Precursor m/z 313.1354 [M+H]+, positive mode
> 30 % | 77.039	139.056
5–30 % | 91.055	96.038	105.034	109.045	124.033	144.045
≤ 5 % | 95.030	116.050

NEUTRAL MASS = 312.1274
FORMULA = C18H17FN2O2
FRAGMENTS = 139.056 C8H8FO+; 124.033 C7H5FO+; 109.045 C7H6F+; 96.038 C6H5F+; 95.030 C6H4F+
DIAGNOSTIC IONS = 109.045 = fluorobenzyl
SMILES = COc1ccc(CN(C)C(=O)c2c[nH]c3ccccc23)cc1F
INSTRUMENT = Bruker timsTOF Pro 2
COLLISION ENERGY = 60 eV
CCS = 174.5
